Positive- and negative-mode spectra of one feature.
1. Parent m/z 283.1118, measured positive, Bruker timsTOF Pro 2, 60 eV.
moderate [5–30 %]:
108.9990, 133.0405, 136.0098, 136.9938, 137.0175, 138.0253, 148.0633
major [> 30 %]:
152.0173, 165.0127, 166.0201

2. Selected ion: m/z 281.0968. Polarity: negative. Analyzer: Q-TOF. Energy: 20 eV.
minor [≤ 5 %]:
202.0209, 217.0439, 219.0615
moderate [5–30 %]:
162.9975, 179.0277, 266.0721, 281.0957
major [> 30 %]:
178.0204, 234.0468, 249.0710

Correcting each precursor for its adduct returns 282.1045 from 283.1118 as [M+H]+, 282.1041 from 281.0968 as [M-H]-.
Question: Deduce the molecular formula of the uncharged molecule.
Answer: C13H18N2O3S
Question: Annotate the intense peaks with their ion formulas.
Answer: from the [M-H]- precursor, 249.0710 C12H13N2O2S-, 234.0468 C11H10N2O2S-, 179.0277 C8H7N2OS-, 178.0204 C8H6N2OS-, 162.9975 C7H3N2OS-
Question: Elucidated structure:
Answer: S(CC(COC)OC)c1nc2ccc(OC)cc2[nH]1
